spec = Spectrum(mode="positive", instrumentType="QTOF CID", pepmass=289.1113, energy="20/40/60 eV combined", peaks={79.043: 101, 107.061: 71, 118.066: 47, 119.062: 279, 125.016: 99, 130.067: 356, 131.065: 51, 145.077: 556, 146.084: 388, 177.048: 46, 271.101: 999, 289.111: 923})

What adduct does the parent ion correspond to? [M+H]+
Which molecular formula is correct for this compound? C16H17ClN2O
Structure, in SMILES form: c1c(Cl)cccc1CC1(O)CCN(c2ccccn2)C1
